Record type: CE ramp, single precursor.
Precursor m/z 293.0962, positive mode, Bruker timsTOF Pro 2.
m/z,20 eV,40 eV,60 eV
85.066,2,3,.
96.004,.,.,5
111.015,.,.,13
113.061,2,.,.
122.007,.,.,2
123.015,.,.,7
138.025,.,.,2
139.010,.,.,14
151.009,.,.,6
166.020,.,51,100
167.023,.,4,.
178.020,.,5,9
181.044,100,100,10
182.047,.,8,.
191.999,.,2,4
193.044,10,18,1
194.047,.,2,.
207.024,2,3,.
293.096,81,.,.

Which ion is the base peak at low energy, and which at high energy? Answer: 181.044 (C8H9N2OS+) and 166.020 (C7H6N2OS+), respectively.
Q: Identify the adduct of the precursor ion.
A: [M+H]+
Q: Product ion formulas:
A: 193.044 C9H9N2OS+; 181.044 C8H9N2OS+; 166.020 C7H6N2OS+
Q: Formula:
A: C14H16N2O3S
Q: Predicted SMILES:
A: COc1cccc2sc(NC(=O)C3CCCOC3)nc12
